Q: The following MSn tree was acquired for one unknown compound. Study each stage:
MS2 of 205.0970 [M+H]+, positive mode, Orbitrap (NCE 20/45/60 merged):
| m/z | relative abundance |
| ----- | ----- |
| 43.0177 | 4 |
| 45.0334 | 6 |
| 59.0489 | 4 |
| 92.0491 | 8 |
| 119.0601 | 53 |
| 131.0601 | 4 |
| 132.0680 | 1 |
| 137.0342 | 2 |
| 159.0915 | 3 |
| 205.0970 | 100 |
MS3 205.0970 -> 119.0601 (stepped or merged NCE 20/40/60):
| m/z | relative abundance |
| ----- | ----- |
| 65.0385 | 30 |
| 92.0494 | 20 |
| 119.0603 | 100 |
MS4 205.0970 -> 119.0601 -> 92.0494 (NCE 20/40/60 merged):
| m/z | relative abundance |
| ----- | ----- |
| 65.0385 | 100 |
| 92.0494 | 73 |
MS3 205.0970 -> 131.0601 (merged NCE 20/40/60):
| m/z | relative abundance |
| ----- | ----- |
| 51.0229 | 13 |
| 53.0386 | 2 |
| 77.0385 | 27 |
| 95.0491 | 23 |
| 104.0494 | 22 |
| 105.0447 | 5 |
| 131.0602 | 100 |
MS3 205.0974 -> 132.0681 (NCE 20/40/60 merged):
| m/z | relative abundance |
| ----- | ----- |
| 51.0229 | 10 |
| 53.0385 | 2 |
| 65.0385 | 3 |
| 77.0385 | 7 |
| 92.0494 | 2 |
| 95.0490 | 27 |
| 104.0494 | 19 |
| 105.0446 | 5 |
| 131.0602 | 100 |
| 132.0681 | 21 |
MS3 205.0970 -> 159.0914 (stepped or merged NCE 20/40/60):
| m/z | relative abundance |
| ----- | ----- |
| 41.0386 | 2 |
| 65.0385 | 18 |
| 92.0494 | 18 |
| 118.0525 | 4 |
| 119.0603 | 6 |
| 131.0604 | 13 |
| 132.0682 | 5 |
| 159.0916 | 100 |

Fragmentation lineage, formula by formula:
C11H13N2O2+ -(C4H6O2)-> C7H7N2+ -(CHN)-> C6H6N+
C11H13N2O2+ -(C3H6O2)-> C8H7N2+
C11H13N2O2+ -(C3H5O2)-> C8H8N2+
C11H13N2O2+ -(CH2O2)-> C10H11N2+
Provide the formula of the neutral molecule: C11H12N2O2
Identify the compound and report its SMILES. CC(Cn1cnc2ccccc21)C(=O)O
